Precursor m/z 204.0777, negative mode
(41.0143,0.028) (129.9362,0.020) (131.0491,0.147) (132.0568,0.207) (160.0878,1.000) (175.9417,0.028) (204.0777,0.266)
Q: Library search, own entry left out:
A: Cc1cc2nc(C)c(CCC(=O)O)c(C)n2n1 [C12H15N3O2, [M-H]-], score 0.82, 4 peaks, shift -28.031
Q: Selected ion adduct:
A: [M-H]-
Q: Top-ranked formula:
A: C10H11N3O2
Q: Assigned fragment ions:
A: 160.0878 C9H10N3-, 132.0568 C7H6N3-, 131.0491 C7H5N3-
Q: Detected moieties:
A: carboxylic acid, pyridine, pyrazole
Q: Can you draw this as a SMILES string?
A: CCn1ncc2cc(C(=O)O)c(C)nc21
Q: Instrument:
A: Orbitrap ID-X
Q: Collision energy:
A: merged NCE 15/20/60
